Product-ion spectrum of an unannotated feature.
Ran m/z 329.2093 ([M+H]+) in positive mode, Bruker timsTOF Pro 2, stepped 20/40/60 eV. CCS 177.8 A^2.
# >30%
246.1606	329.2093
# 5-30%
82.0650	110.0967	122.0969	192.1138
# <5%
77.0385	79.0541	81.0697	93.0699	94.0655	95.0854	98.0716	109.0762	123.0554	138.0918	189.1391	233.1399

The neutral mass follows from [M+H]+ as 329.2093 - 1.0073 = 328.2020 Da.
With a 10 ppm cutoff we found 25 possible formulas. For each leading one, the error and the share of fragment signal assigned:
C17H24N6O +2.6 ppm, 99%
C12H30FN4O3P -5.9 ppm, 53%
C10H29N6O4P +9.9 ppm, 55%
Formula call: C17H24N6O | +2.6 ppm | RDBE 9
Assign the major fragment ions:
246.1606 C14H20N3O+, loss of C3H5N3
192.1138 C10H14N3O+, loss of C7H11N3
189.1391 C12H17N2+, loss of C5H8N4O
122.0969 C8H12N+, loss of C9H13N5O
110.0967 C7H12N+, loss of C10H13N5O
109.0762 C6H9N2+, loss of C11H16N4O
95.0854 C7H11+, loss of C10H14N6O
Annotated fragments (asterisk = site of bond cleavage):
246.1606 *CN1CC2CCCC2(c2nc(CC3CC3)no2)C1
122.0969 *CN1CC2CCCC2(*)C1
110.0967 *N1CC2CCCC2(*)C1
It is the C17H24N6O compound drawn as Cn1ncnc1CN1CC2CCCC2(c2nc(CC3CC3)no2)C1.
Isomers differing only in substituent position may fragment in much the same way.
